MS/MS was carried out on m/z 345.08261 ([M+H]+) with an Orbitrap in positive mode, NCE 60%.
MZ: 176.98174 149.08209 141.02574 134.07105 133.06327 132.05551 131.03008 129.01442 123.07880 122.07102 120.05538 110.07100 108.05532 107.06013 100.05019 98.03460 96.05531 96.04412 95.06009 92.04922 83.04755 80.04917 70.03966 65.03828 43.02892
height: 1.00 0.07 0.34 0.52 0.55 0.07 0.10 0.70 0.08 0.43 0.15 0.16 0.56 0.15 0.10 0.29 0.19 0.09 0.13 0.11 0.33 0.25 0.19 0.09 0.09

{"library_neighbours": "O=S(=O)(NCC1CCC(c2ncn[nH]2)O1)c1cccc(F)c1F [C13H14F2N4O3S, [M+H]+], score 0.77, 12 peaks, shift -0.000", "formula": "C13H14F2N4O3S", "rdbe": "8", "smiles": "O=S(=O)(NCC1CCC(c2ncn[nH]2)O1)c1ccc(F)cc1F", "name": "2,4-difluoro-N-{[(2R,5S)-5-(1H-1,2,4-triazol-5-yl)oxolan-2-yl]methyl}benzene-1-sulfonamide"}
